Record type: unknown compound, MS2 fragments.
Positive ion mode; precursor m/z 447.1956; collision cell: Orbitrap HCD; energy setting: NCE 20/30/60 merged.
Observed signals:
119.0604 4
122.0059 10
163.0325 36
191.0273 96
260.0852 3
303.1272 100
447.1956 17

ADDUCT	[M+H]+
NEUTRAL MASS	446.1889
PRECURSOR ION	C24H27N6OS+
FRAGMENTS	303.1272 C15H19N4OS+, 191.0273 C9H7N2OS+, 163.0325 C8H7N2S+, 119.0604 C7H7N2+
FORMULA	C24H26N6OS
RDBE	15
SMILES	Cc1nc(-n2cccc2)sc1C(=O)N1CCN(CCn2ccnc2-c2ccccc2)CC1
